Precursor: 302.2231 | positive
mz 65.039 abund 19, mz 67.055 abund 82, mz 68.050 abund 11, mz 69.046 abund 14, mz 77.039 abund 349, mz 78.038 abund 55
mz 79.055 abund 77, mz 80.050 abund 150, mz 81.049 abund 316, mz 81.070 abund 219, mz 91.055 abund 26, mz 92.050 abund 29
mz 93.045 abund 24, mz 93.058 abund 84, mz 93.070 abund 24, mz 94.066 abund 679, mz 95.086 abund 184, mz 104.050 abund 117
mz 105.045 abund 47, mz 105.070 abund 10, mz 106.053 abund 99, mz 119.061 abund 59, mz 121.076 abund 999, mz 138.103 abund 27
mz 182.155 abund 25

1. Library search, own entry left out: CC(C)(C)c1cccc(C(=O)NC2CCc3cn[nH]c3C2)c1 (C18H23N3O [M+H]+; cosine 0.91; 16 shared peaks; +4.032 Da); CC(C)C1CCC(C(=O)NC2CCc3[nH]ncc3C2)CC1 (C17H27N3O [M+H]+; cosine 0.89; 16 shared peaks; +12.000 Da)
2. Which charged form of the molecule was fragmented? [M+H]+
3. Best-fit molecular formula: C18H27N3O
4. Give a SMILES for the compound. O=C(NC1CCc2[nH]ncc2C1)C1CCCC2CCCCC21
5. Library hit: N-(4,5,6,7-tetrahydro-1H-indazol-5-yl)-decahydronaphthalene-1-carboxamide
6. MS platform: Bruker timsTOF Pro 2
7. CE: 60 eV
8. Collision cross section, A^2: 177.8
